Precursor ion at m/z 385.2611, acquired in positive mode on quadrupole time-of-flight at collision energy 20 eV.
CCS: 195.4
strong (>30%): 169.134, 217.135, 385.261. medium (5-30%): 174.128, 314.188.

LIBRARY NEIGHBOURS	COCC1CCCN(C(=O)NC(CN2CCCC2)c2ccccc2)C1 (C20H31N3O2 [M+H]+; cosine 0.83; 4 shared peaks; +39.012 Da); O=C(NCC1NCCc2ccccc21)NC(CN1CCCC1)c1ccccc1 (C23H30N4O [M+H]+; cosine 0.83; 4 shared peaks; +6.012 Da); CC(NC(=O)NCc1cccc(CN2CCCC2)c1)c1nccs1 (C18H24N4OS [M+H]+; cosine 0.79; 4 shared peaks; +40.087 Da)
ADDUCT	[M+H]+
FORMULA	C22H32N4O2
SMILES	CN1CCC2(CCN(C(=O)NC(CN3CCCC3)c3ccccc3)CC2)C1=O
